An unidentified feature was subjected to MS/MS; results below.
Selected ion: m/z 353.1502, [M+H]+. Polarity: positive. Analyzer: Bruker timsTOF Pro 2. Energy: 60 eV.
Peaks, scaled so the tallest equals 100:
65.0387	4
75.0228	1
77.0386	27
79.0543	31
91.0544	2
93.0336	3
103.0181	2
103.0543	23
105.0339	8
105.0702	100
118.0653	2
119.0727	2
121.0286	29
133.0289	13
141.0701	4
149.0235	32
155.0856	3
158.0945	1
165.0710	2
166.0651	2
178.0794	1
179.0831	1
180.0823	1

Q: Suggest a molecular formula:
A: C20H20N2O4
Q: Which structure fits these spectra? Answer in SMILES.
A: O=C(O)c1cccc(C(=O)NCc2cccc(CN3CCCC3=O)c2)c1
